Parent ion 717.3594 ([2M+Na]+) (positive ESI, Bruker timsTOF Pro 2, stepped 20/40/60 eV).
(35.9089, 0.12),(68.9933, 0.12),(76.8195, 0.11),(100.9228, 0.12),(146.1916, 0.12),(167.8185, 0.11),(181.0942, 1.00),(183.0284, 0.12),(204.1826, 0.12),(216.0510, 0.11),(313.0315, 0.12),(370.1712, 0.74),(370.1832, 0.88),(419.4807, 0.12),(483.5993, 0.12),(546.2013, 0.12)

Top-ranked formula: C18H25N3O4
Deduced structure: CNC(=O)CC1CN(C(=O)NCc2ccc3c(c2)CCOC3)CC1O
